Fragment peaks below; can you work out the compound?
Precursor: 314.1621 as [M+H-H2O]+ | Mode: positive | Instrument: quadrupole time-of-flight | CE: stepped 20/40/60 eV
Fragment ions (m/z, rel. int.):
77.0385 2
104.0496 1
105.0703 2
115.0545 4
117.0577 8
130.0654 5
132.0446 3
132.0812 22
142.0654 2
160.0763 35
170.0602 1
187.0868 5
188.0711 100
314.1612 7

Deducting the [M+H-H2O]+ adduct from the precursor gives 314.1621 + 17.0033 = 331.1654 Da.
Searched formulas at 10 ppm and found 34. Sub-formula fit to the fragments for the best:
C9H27ClN7O2P +0.5 ppm, 75%
C8H23ClFN9O2 +2.0 ppm, 92%
C16H21N5O3 +2.9 ppm, 100%
C10H22N9O2P +6.0 ppm, 44%
Formula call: C16H21N5O3 | +2.9 ppm | RDBE 9
Fragment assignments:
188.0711 C11H10NO2+, loss of C5H10N4
187.0868 C11H11N2O+, loss of C5H9N3O
160.0763 C10H10NO+, loss of C6H10N4O
132.0812 C9H10N+, loss of C7H10N4O2
132.0446 C8H6NO+, loss of C8H14N4O
130.0654 C9H8N+, loss of C7H12N4O2
117.0577 C8H7N+, loss of C8H13N4O2
Observed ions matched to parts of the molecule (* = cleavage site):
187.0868 *Cc1cc(OC2CCN(C*)C2)ccn1
Formula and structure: C16H21N5O3; CC(=O)NCc1cc(OC2CCN(Cc3noc(C)n3)C2)ccn1
